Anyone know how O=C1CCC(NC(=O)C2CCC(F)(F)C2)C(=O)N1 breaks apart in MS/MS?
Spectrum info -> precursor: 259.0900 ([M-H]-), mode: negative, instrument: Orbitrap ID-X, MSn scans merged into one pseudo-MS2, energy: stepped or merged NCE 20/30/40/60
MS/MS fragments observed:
41.998 (467, CNO-), 65.039 (47, C5H5-), 67.030 (72, C3H3N2-), 82.030 (75, C4H4NO-), 109.041 (404, C5H5N2O-), 127.051 (999, C5H7N2O2-), 239.083 (59, C11H12FN2O3-), 259.089 (579, C11H13F2N2O3-)
